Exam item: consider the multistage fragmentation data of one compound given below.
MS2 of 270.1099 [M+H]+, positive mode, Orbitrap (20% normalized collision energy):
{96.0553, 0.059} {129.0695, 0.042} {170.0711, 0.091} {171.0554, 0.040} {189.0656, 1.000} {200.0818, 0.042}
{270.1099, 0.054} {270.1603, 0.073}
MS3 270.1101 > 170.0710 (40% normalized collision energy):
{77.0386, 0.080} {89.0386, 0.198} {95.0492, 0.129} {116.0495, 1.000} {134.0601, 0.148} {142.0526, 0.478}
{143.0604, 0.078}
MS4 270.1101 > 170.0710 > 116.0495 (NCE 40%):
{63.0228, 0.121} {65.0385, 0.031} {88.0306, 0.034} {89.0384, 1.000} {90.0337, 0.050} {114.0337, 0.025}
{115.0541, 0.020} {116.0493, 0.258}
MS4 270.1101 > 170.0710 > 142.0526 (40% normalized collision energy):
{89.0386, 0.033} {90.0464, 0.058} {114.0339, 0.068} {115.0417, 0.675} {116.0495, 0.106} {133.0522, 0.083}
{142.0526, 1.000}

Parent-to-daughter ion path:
C12H12N7O+ -(C2H4N4O)-> C10H8N3+ -(C2H2N2)-> C8H6N+
C12H12N7O+ -(C2H4N4O)-> C10H8N3+ -(CH2N)-> C9H6N2+
FORMULA: C12H11N7O
SMILES: O=C(NCc1nn[nH]n1)c1ccn(-c2ccccc2)n1
